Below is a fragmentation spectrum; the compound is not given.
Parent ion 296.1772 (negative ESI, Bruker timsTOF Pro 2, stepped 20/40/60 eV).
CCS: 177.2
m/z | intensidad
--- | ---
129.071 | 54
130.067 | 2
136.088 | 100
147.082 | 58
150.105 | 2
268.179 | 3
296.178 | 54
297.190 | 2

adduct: [M-H]-
formula: C18H23N3O
smiles: CC(C)c1nccc(NCC2(c3ccccc3)CC(O)C2)n1
